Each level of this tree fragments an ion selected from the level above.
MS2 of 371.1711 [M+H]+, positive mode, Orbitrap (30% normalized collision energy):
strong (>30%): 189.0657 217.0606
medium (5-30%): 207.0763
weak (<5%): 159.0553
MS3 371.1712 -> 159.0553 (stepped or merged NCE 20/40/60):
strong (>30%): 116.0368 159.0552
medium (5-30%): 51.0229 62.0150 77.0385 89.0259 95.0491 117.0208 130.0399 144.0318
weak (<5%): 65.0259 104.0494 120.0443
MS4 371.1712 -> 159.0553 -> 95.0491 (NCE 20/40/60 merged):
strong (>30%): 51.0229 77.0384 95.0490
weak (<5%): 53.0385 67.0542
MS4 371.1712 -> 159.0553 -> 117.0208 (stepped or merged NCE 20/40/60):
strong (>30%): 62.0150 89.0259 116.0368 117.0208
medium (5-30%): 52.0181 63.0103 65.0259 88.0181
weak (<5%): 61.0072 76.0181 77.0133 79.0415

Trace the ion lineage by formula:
C19H23N4O4+ -(C10H16N2O3)-> C9H7N2O+ -(C3N2)-> C6H7O+
C19H23N4O4+ -(C10H16N2O3)-> C9H7N2O+ -(C2H4N)-> C7H3NO+
Formula	C19H22N4O4
Smiles	O=c1c2ccc(OC)cc2ncn1CC(=O)N1CCN(C(=O)C2CC2)CC1
